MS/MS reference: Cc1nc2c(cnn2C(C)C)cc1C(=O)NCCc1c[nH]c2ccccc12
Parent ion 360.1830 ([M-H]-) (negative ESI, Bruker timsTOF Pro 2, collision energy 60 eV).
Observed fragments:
30-100%: 131.0490,132.0566 [C7H6N3-]
5-30%: 116.0509 [C8H6N-],130.0658 [C9H8N-],174.1017
0-5%: 89.0153,92.0511
CCS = 192.3
